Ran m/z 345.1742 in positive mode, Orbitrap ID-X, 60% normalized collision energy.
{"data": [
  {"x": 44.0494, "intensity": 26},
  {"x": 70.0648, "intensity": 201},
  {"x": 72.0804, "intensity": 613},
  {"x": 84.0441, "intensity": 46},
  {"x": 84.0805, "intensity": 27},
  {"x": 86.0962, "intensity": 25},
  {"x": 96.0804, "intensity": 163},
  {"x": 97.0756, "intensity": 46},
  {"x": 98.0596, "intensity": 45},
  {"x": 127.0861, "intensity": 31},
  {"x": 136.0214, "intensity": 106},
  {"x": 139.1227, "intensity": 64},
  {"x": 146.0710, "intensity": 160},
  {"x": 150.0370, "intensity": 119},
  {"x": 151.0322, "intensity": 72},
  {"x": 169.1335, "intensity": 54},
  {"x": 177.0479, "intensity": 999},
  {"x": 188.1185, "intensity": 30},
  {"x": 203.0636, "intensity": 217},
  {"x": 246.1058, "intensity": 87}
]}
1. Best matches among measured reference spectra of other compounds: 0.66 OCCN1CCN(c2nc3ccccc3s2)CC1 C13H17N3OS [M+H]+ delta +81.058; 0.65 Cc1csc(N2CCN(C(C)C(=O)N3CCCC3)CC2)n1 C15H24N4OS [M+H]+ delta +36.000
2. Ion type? [M+H]+
3. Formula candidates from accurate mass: C18H24N4OS (-0.5 ppm), C16H26FN2O3P (+1.2 ppm), C13H27F2N2O4P (-2.1 ppm), C19H25N2O2P (+4.5 ppm); 25 CHNOPSFCl formulas within 5 ppm
4. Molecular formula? C18H24N4OS
5. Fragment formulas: 246.1058 C13H16N3S+, 203.0636 C11H11N2S+, 177.0479 C9H9N2S+, 146.0710 C8H8N3+, 136.0214 C7H6NS+, 96.0804 C6H10N+, 72.0804 C4H10N+, 70.0648 C4H8N+
6. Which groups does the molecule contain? lactam, tertiary amine, benzene ring, piperazine, thiazole
7. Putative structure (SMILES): CC(C)N1CCC(N2CCN(c3nc4ccccc4s3)CC2)C1=O
